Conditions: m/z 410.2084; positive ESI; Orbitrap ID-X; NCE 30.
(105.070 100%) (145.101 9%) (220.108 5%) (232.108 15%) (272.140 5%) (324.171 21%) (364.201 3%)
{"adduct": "[M+H]+", "formula": "C23H27N3O4", "precursor_ion": "C23H28N3O4+", "groups": "carboxylic acid, benzene ring", "smiles": "Cc1ccc(Cn2nc(CCCc3ccc(OC(C)(C)C(=O)O)cc3)[nH]c2=O)cc1"}
